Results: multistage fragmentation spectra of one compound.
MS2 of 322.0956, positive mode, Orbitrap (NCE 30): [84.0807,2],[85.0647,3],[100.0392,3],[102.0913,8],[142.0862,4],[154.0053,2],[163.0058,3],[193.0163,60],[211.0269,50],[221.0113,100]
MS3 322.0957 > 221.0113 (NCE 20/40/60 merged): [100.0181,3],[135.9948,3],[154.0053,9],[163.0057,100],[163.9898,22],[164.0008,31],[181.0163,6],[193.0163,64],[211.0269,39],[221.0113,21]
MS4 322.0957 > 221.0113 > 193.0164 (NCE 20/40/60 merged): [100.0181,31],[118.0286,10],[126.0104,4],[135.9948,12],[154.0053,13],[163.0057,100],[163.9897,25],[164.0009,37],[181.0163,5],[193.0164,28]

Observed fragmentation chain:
C15H17ClN3O3+ -(C5H11NO)-> C10H6ClN2O2+ -(CO)-> C9H6ClN2O+
{"adduct": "[M+H]+", "formula": "C15H16ClN3O3", "smiles": "O=C(Cn1cnc2cc(Cl)ccc2c1=O)NCC1CCCO1"}
